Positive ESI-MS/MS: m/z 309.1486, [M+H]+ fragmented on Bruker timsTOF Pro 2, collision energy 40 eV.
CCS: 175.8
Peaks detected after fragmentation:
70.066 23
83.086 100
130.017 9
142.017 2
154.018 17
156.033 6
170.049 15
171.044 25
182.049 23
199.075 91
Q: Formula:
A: C15H21ClN4O
Q: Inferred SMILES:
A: N(c1ncc(Cl)cn1)C1CCN(C(=O)C2CCCCC2)C1
Q: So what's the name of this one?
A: 5-chloro-N-(1-cyclohexanecarbonylpyrrolidin-3-yl)pyrimidin-2-amine
